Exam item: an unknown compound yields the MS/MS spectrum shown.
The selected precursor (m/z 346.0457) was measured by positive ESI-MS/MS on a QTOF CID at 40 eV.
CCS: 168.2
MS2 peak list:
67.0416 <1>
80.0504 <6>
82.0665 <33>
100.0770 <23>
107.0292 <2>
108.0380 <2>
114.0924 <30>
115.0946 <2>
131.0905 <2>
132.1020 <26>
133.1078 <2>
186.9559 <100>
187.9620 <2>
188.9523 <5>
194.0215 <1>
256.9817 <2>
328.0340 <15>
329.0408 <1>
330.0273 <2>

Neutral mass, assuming [M+H]+: 346.0457 - 1.0073 = 345.0384 Da.
The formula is C14H17BrFNO3 (+2.4 ppm, RDBE 6).
Fragments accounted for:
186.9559 C7H5BrF+, loss of C7H13NO3
132.1020 C6H14NO2+, loss of C8H4BrFO
114.0924 C6H12NO+, loss of C8H6BrFO2
100.0770 C5H10NO+, loss of C9H8BrFO2
82.0665 C5H8N+, loss of C9H10BrFO3
Cleaved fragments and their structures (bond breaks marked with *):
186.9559 *Cc1ccc(F)c(Br)c1
132.1020 *N1CC(OC)CC1CO
114.0924 *CC1CC(OC)CN1*
Confirmed: COC1CC(CO)N(C(=O)Cc2ccc(F)c(Br)c2)C1 (C14H17BrFNO3).
